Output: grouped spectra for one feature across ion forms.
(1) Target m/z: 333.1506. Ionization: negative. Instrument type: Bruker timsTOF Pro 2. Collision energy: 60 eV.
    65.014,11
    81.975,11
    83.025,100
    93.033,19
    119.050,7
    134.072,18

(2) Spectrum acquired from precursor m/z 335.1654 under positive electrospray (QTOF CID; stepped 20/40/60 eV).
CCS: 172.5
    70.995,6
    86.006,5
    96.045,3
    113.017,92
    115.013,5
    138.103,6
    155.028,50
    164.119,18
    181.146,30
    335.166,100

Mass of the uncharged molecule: 334.1579 from 333.1506 as [M-H]-; 334.1581 from 335.1654 as [M+H]+.
formula	C15H22N6OS
fragments	from the [M+H]+ precursor, 181.146 C9H17N4+; 164.119 C9H14N3+; 155.028 C6H7N2OS+; 138.103 C7H12N3+; 113.017 C4H5N2S+
smiles	CC(=O)Nc1nc(CNC2CCc3nc(C(C)C)nn3C2)cs1
